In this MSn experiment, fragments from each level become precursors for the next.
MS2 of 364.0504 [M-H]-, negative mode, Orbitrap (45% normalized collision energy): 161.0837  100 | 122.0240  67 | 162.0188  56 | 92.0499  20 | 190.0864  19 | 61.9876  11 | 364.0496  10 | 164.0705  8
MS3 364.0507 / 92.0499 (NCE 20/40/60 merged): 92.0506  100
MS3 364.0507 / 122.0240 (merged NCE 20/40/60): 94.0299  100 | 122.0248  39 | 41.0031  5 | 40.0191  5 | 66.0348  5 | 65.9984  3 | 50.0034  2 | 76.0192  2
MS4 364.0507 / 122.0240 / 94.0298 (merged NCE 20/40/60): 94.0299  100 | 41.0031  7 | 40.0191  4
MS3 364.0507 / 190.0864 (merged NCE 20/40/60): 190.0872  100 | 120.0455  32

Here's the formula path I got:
C18H16Cl2NO3-, minus C12H10Cl2O3 gives C6H6N-
C18H16Cl2NO3-, minus C7H4Cl2O gives C11H12NO2-
1. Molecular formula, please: C18H17Cl2NO3
2. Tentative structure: CC(C)C(=O)Nc1cccc(C(=O)OCc2ccc(Cl)c(Cl)c2)c1
